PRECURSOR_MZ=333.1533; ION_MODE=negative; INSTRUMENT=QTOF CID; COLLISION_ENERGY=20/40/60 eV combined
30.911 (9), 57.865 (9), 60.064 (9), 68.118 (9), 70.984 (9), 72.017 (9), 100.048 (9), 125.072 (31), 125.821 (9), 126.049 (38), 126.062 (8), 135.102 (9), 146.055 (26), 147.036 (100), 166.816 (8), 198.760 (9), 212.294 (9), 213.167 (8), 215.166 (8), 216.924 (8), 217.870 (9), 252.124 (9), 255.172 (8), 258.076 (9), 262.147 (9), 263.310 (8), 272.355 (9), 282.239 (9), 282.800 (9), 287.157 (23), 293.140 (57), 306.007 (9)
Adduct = [M-H]-
Formula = C17H20F2N4O
Name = 1-[5-(difluoromethyl)-1-methyl-1H-pyrazol-4-yl]-3-[1-(3-methylphenyl)cyclobutyl]urea
Smiles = Cc1cccc(C2(NC(=O)Nc3cnn(C)c3C(F)F)CCC2)c1
